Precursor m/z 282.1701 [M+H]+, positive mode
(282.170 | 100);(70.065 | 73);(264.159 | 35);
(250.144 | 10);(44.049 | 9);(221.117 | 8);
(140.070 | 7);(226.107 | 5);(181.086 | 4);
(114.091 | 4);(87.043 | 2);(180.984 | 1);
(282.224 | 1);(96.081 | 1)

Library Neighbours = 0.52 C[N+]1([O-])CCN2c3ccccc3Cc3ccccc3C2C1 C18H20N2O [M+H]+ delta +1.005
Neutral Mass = 281.1627
Formula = C15H23NO4
Smiles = COc1cc(OC)c(C2CCN(C)CC2O)c(OC)c1
Instrument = Orbitrap ID-X
Collision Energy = 20% (normalized)
